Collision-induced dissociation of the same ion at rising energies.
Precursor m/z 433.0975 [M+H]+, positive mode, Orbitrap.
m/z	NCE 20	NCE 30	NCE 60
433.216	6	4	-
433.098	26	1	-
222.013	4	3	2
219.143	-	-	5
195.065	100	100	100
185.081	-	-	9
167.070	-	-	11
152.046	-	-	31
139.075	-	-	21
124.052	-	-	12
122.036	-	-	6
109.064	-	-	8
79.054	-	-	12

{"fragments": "195.065 C10H11O4+, 167.070 C9H11O3+, 139.075 C8H11O2+, 79.054 C6H7+", "formula": "C21H21ClN2O4S", "smiles": "COc1cc(C(=O)NCCc2csc(-c3ccc(Cl)cc3)n2)cc(OC)c1OC"}
